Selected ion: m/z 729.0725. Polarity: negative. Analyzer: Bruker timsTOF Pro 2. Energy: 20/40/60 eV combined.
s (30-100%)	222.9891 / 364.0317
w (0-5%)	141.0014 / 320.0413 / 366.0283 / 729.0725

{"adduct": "[2M-H]-", "formula": "C16H15NO5S2", "smiles": "O=C(O)C1CCN(C(=O)c2ccc(S(=O)(=O)c3ccccc3)s2)C1"}
